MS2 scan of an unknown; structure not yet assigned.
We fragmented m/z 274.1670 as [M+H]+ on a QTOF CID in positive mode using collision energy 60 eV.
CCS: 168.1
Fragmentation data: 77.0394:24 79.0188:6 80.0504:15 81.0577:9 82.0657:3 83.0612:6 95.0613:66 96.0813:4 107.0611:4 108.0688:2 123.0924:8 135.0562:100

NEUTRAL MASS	273.1590
PRECURSOR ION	C14H20N5O+
FRAGMENTS	135.0562 C7H7N2O+, 123.0924 C7H11N2+, 107.0611 C6H7N2+, 95.0613 C5H7N2+, 83.0612 C4H7N2+, 80.0504 C5H6N+
FORMULA	C14H19N5O
RDBE	8
GROUPS	amide; pyrazole
NAME	N-[1-(1-methyl-1H-pyrazol-4-yl)propan-2-yl]-4H,5H,6H-pyrrolo[1,2-b]pyrazole-2-carboxamide
SMILES	CC(Cc1cnn(C)c1)NC(=O)c1cc2n(n1)CCC2
